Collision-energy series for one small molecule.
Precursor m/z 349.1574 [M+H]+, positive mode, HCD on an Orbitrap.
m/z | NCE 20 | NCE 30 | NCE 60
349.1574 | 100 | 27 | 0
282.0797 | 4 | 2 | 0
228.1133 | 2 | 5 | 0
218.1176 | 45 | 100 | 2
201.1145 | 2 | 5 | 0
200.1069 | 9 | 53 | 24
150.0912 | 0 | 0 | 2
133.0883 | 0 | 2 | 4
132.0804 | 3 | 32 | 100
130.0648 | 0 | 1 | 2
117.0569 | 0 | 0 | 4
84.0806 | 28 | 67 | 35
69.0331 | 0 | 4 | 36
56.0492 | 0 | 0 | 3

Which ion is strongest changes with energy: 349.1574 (C18H25N2O3S+) at the low end, 132.0804 (C9H10N+) at the high end.
Q: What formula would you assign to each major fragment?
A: 200.1069 C13H14NO+, 132.0804 C9H10N+, 84.0806 C5H10N+, 69.0331 C4H5O+
Q: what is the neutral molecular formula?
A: C18H24N2O3S
Q: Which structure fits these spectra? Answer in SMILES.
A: Cc1cc2c(cc1S(=O)(=O)N1CCCCC1)N(C(=O)C1CC1)CC2
Q: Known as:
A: 1-CYCLOPROPANECARBONYL-5-METHYL-6-(PIPERIDINE-1-SULFONYL)-2,3-DIHYDRO-1H-INDOLE
